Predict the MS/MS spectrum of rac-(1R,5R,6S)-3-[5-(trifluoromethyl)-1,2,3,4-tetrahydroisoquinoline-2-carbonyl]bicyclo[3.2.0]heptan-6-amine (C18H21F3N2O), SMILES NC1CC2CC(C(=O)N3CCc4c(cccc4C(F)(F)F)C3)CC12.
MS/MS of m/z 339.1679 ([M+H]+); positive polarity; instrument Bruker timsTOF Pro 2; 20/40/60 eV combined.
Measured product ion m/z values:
SHORT [≤ 5 %]: 93.0711 / 116.0624 / 160.0570 / 161.0646 / 164.0430 / 339.1680
MEDIUM [5–30 %]: 145.0452 / 165.0517 / 208.0576
TALL [> 30 %]: 185.0582 / 228.0637 / 322.1417
